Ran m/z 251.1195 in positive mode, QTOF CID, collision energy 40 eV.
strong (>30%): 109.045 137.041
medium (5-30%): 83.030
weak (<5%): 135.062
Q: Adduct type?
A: [M+H]+
Q: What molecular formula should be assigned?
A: C13H15FN2O2
Q: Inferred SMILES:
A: Cc1cc(C(=O)NC2CCC(=O)NC2)ccc1F
